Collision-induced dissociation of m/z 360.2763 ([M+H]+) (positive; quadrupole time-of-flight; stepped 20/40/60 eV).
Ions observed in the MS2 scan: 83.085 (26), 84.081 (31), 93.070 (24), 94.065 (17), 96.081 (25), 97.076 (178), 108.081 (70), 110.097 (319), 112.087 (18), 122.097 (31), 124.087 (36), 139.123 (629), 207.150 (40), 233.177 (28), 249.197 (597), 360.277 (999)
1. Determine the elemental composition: C20H33N5O
2. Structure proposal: CC(C)c1nc(CN2C3CCCC2CN(C(=O)CCC2(C)CC2)C3)n[nH]1
